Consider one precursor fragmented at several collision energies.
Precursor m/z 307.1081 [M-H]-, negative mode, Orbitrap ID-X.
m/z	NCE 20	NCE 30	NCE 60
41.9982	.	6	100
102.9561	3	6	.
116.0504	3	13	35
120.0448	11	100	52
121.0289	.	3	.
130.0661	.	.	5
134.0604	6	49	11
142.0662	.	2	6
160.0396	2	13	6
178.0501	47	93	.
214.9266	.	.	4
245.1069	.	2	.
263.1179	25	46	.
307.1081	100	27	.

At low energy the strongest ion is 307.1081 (C18H15N2O3-), but at high energy 41.9982 (CNO-) outgrows it.
Major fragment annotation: 263.1179 C17H15N2O-; 178.0501 C9H8NO3-; 160.0396 C9H6NO2-; 134.0604 C8H8NO-; 120.0448 C7H6NO-; 116.0504 C8H6N-; 41.9982 CNO-
Elemental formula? C18H16N2O3
Classification: Benzene and substituted derivatives
Substance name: N-benzoyltryptophan
Resolved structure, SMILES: c1cccc2c(CC(NC(=O)c3ccccc3)C(=O)O)c[nH]c12
